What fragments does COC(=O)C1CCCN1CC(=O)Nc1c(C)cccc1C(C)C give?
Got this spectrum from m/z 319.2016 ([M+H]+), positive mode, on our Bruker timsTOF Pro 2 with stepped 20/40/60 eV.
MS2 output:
82.066 ... 0.231 "C5H8N+"
84.081 ... 0.179 "C5H10N+"
114.092 ... 0.633 "C6H12NO+"
142.087 ... 1.000 "C7H12NO2+"
259.181 ... 0.350 "C16H23N2O+"
319.202 ... 0.303 "C18H27N2O3+"
